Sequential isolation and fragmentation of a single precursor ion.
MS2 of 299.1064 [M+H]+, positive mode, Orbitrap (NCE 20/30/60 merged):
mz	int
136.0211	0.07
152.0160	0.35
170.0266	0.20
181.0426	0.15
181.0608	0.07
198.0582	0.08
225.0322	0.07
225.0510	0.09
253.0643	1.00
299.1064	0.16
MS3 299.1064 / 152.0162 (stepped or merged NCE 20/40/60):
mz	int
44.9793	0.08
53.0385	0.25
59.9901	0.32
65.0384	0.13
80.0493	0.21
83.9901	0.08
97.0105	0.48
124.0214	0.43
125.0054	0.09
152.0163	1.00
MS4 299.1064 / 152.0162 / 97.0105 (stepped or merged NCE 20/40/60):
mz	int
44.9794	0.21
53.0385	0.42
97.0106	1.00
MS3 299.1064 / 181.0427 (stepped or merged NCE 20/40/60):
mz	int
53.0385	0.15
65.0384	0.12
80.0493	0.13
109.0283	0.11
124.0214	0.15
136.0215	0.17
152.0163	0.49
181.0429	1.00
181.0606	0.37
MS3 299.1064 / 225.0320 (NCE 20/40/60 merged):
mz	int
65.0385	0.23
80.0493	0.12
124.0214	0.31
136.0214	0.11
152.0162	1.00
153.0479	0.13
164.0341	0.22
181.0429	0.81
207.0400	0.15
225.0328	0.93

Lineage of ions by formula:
C13H19N2O4S+, minus C6H13NO3 gives C7H6NOS+, minus C2HNO gives C5H5S+
C13H19N2O4S+, minus C5H10O3 gives C8H9N2OS+
C13H19N2O4S+, minus C4H10O gives C9H9N2O3S+
- Predicted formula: C13H18N2O4S
- Which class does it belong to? Thiophenes
- Give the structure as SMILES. CCOC(=O)c1c(N)sc2c1CCN(C(=O)OCC)C2
